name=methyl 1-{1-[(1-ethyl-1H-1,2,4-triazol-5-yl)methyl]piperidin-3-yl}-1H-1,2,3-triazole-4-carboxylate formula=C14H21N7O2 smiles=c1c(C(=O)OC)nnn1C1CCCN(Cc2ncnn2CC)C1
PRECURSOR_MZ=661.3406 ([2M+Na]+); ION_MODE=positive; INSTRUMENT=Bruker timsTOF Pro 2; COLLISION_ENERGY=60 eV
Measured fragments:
MZ = 96.0813; 165.1137; 193.1457; 215.1267; 270.1692; 314.1597
int = 353; 54; 1000; 59; 184; 52
ann = C6H10N+; C8H13N4+; C10H17N4+; C10H16N4Na+; -; -
Ion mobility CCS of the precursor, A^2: 238.2
